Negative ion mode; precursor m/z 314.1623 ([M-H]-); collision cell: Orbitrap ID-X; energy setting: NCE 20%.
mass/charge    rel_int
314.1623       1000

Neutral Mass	315.1695
Formula	C16H21N5O2
Precursor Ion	C16H20N5O2-
